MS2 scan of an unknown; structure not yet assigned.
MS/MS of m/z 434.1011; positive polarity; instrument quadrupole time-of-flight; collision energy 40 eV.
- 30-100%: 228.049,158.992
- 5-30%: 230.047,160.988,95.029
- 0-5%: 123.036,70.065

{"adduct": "[M+H]+", "formula": "C20H20FN3O3S2", "groups": "amide; nitrile; sulfonamide; thioether; benzene ring; pyrrolidine; aryl fluoride", "smiles": "N#CCCSc1ccccc1NC(=O)C1CCCN1S(=O)(=O)c1ccc(F)cc1"}
